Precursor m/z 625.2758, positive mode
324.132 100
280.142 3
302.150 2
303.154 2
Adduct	[2M+Na]+
Formula	C16H19N3O3
Precursor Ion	C32H38N6NaO6+
Fragments	324.132 C16H19N3NaO3+, 280.142 C15H19N3NaO+
Groups	amide, benzene ring
Smiles	C=C(C)CN(CC)C(=O)Cn1c(-c2ccccc2)noc1=O
Name	N-ethyl-N-(2-methylprop-2-en-1-yl)-2-(5-oxo-3-phenyl-4,5-dihydro-1,2,4-oxadiazol-4-yl)acetamide
Instrument	Bruker timsTOF Pro 2
Collision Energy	stepped 20/40/60 eV
Ccs	246.9
